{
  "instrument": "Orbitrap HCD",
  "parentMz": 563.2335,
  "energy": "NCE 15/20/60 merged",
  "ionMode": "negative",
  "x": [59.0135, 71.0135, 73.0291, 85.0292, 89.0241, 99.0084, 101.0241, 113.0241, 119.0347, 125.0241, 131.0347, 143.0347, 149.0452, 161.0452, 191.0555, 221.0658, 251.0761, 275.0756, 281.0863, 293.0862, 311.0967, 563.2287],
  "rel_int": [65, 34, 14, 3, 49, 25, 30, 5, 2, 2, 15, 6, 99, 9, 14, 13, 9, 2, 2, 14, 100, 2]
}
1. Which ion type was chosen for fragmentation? [M+HCOO]-
2. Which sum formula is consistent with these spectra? C24H38O12
3. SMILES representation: CC(=O)C=C=C1C(C)(C)CC(O)CC1(C)OC1OC(COC2OCC(O)(CO)C2O)C(O)C(O)C1O
